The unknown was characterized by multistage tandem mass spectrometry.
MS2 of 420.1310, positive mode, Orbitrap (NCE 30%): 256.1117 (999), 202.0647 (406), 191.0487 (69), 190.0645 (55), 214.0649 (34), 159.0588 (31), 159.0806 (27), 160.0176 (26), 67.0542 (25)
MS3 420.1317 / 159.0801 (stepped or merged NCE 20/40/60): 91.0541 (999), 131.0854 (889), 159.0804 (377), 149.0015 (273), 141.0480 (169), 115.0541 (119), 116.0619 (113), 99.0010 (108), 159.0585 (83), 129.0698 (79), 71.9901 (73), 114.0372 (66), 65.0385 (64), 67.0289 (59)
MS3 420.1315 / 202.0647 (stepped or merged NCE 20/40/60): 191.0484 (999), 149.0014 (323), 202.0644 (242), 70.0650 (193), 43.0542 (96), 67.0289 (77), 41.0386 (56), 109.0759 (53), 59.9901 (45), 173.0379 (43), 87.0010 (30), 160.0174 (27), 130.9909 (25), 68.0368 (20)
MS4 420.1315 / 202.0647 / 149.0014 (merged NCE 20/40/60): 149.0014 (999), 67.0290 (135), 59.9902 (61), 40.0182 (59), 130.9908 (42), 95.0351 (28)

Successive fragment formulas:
C16H21F3N5O3S+, minus C9H9F3N2O gives C7H12N3O2S+
Adduct	[M+H]+
Formula	C16H20F3N5O3S
Smiles	CC(C)n1cnc(S(=O)(=O)N2CCC(Oc3nccc(C(F)(F)F)n3)CC2)c1
